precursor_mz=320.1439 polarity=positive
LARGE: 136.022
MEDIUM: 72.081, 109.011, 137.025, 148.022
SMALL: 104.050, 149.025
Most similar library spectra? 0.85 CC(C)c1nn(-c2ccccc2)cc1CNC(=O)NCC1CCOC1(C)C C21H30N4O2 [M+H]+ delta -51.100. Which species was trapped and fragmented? [M+H]+. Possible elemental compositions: C11H16F3N7O (-0.7 ppm), C8H23ClFN7OS (+2.8 ppm), C16H21N3O2S (+3.7 ppm), C13H25ClF3NS (+5.6 ppm); 43 CHNOPSFCl formulas within 10 ppm. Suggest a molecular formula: C16H21N3O2S. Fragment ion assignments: 148.022 C8H6NS+, 136.022 C7H6NS+, 72.081 C4H10N+. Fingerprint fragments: 72.081 = valine immonium. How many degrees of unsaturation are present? 8. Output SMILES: C(c1nc2ccccc2s1)N(C)C(=O)C(NC(C)=O)C(C)C. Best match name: N-[(1,3-benzothiazol-2-yl)methyl]-2-acetamido-N,3-dimethylbutanamide. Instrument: Bruker timsTOF Pro 2. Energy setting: 60 eV. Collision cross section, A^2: 171.0.
